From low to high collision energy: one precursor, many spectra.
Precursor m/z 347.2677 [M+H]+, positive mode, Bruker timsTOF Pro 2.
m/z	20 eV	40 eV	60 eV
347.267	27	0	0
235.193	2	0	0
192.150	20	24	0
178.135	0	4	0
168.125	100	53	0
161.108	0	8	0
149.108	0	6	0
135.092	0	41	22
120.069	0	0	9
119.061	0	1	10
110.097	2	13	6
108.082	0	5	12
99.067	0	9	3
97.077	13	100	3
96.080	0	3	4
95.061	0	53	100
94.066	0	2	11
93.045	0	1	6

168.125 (C7H14N5+) rules the low-energy spectrum, and 95.061 (C5H7N2+) rules the high-energy one.
Fragment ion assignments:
192.150 C11H18N3+, 168.125 C7H14N5+, 135.092 C8H11N2+, 119.061 C7H7N2+, 110.097 C7H12N+, 108.082 C7H10N+, 97.077 C5H9N2+, 95.061 C5H7N2+
Proposed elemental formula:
C17H30N8
Predicted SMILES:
CC(C)n1nnnc1CN(C)CC1CCCN(C)C1c1cnn(C)c1
